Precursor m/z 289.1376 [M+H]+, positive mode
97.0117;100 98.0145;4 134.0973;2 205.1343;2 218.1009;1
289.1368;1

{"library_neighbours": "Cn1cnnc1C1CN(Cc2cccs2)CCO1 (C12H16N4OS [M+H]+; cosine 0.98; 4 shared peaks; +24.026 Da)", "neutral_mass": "288.1296", "candidate_formulas": "C8H22ClFN6S (+1.4 ppm), C16H20N2OS (+2.4 ppm), C15H25ClOS (-4.0 ppm), C9H17FN8S (+7.7 ppm); 29 CHNOPSFCl formulas within 10 ppm", "formula": "C16H20N2OS", "precursor_ion": "C16H21N2OS+", "name": "2-amino-N-(2-phenylethyl)-N-[(thiophen-2-yl)methyl]propanamide", "smiles": "CC(N)C(=O)N(CCc1ccccc1)Cc1cccs1", "instrument": "Bruker timsTOF Pro 2", "collision_energy": "stepped 20/40/60 eV"}
